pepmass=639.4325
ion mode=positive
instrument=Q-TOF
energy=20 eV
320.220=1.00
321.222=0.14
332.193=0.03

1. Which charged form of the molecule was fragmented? [2M+H]+
2. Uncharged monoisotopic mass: 319.2121
3. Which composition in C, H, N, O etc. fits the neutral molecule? C15H25N7O
4. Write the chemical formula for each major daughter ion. 320.220 C15H26N7O+
